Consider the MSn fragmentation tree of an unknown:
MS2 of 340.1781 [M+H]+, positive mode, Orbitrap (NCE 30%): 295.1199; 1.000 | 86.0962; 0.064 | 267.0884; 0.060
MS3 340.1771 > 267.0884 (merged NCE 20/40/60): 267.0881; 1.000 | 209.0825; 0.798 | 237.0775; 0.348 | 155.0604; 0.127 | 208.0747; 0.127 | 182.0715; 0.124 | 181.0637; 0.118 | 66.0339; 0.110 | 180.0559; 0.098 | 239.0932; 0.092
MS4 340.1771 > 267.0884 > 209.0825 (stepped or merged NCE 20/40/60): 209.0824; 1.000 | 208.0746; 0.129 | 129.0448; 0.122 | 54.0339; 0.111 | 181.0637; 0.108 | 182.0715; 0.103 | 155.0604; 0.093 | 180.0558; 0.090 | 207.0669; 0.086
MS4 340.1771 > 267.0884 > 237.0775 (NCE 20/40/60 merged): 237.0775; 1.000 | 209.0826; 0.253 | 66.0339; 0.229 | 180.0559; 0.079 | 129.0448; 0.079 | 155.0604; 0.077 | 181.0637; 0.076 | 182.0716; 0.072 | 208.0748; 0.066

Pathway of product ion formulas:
C18H22N5O2+ -(C4H11N)-> C14H11N4O2+ -(C2H2O2)-> C12H9N4+
C18H22N5O2+ -(C4H11N)-> C14H11N4O2+ -(CH2O)-> C13H9N4O+
Formula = C18H21N5O2
Class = Pyrazolo1,5-apyrimidines
Name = RET-IN-3
Smiles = CN(C)CCCNc1ccn2ncc(-c3ccc4c(c3)OCO4)c2n1
